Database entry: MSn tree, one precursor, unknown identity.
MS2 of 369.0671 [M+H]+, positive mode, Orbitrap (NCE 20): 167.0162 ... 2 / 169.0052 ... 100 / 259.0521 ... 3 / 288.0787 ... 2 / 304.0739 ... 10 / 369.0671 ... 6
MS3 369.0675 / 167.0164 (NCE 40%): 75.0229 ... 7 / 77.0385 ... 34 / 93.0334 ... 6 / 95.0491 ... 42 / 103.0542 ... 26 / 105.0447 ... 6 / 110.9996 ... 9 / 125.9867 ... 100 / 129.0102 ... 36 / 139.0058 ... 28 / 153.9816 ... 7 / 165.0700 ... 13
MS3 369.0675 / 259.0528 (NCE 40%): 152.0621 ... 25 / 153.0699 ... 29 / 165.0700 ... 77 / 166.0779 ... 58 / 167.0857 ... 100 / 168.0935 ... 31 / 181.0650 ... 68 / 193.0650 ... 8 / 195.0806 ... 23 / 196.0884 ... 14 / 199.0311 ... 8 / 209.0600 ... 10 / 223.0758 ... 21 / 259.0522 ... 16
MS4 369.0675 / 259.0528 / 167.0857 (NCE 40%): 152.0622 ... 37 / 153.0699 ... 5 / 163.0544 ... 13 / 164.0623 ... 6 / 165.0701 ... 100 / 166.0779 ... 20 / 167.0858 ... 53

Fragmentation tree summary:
C16H18ClN2O4S+, minus C8H11ClN2O2 gives C8H7O2S+
Q: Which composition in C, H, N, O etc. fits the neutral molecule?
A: C16H17ClN2O4S
Q: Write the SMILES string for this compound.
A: C(CNC(=O)c1cc(Cl)ccc1OC)c1ccc(S(N)(=O)=O)cc1
